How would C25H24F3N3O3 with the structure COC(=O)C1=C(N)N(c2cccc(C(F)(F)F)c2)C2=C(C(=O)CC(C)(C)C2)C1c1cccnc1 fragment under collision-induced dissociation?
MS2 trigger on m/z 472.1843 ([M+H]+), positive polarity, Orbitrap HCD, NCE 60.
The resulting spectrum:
80.049/89 C5H6N+ | 83.049/22 C5H7O+ | 227.118/13 C14H15N2O+ | 285.046/11 | 305.053/24 C15H8F3N2O2+ | 321.103/7 | 341.109/16 C19H15F2N2O2+ | 356.100/29 C19H13F3N3O+ | 361.115/100 C19H16F3N2O2+ | 366.082/6 | 379.126/32 C19H18F3N2O3+ | 393.142/18 C20H20F3N2O3+
